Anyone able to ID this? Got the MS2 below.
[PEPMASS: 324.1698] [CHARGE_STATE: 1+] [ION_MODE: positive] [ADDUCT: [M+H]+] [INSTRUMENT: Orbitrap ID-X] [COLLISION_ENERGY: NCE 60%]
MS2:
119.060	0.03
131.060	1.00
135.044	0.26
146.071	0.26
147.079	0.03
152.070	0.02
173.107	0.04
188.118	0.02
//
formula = C19H21N3O2
smiles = COc1ccccc1C(=O)NCc1ccc2c(c1)ncn2C(C)C
name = 2-METHOXY-N-{[1-(PROPAN-2-YL)-1H-1,3-BENZODIAZOL-5-YL]METHYL}BENZAMIDE
